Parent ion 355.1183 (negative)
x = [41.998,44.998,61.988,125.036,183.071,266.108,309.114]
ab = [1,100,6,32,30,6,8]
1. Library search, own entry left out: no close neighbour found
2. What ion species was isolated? [M+HCOO]-
3. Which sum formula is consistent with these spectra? C12H18N6O2S
4. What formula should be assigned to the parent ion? C13H19N6O4S-
5. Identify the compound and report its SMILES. Cc1nsc(N2CCN(C(=O)C3(NC(N)=O)CC3)CC2)n1
6. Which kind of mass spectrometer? Orbitrap ID-X
7. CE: 20% (normalized)
